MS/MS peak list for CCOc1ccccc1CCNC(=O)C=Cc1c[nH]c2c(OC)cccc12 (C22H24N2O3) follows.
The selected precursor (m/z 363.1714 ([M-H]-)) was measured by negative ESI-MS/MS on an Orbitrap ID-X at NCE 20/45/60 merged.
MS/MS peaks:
<peaks>
156.0450 = 13.0
157.0528 = 20.4
158.0607 = 3.0
170.0606 = 5.7
172.0763 = 5.9
184.0398 = 15.8
198.0431 = 2.2
199.0506 = 10.5
200.0585 = 6.6
212.0584 = 4.5
213.0662 = 4.0
215.0820 = 2.3
227.0818 = 3.0
348.1464 = 29.7
363.1695 = 100.0
</peaks>
